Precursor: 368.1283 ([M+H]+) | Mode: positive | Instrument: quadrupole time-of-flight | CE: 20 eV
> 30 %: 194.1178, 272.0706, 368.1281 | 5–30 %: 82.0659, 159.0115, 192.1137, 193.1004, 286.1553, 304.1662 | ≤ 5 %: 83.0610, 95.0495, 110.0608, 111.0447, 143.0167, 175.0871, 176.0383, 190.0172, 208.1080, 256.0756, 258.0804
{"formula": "C16H21N3O5S", "groups": "sulfonamide; furan", "smiles": "Cc1cc(S(=O)(=O)NCC2CCC(c3nc(C4CC4)no3)O2)c(C)o1"}
